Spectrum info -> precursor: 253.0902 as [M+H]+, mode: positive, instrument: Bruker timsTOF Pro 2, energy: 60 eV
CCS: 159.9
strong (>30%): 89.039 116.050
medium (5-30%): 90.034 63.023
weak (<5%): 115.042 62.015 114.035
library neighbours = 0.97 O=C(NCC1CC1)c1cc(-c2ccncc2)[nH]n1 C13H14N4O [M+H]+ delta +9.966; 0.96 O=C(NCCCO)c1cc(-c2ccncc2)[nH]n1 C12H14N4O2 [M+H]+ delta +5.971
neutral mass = 252.0823
formula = C11H10F2N4O
fragments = 63.023 C5H3+
smiles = O=C(NCC(F)F)c1cc(-c2ccncc2)[nH]n1
